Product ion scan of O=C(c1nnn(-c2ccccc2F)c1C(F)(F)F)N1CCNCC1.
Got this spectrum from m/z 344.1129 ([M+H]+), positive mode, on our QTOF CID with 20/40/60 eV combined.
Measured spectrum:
(146.0408;11);
(162.0156;10);
(162.0362;11);
(182.0223;34);
(202.0282;12);
(210.0169;22);
(212.0327;46);
(213.0643;10);
(230.0230;100);
(232.0386;33);
(344.1135;76) = C14H14F4N5O+
